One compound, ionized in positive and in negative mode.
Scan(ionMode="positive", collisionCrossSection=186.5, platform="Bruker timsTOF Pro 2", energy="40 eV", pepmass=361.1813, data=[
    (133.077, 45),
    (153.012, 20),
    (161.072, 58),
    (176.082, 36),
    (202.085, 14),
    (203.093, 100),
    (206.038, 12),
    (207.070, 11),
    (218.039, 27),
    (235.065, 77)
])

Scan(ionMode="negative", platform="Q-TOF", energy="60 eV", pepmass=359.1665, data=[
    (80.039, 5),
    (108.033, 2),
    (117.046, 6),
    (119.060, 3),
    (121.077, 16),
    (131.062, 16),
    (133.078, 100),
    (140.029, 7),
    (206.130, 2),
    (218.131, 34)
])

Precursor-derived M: 360.1740 from 361.1813 as [M+H]+, 360.1738 from 359.1665 as [M-H]-.
formula: C17H24N6OS
fragments: from the [M+H]+ precursor, 176.082 C9H10N3O+, 161.072 C9H9N2O+, 133.077 C8H9N2+
smiles: CC(C)NC(=O)c1cnn2c1CC(CNc1nc(C3CC3)ns1)CC2
